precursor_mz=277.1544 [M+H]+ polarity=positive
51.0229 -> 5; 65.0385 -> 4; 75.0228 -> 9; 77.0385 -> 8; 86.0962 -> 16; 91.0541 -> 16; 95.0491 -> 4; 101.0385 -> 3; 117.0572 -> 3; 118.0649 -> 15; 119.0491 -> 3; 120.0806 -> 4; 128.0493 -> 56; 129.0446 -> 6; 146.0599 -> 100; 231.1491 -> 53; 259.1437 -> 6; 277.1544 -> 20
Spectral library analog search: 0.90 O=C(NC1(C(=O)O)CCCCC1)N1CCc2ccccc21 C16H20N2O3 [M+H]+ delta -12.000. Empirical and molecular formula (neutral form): C15H20N2O3. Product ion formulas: 231.1491 C14H19N2O+, 146.0599 C9H8NO+, 128.0493 C9H6N+. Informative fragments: 91.0541 = benzyl/tropylium; 86.0962 = leucine/isoleucine immonium; 77.0385 = phenyl. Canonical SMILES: CC(C)CC(NC(=O)N1CCc2ccccc21)C(=O)O. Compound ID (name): (Indoline-1-carbonyl)-L-leucine. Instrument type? Orbitrap ID-X, MSn scans merged into one pseudo-MS2. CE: stepped or merged NCE 15/20/40/60.
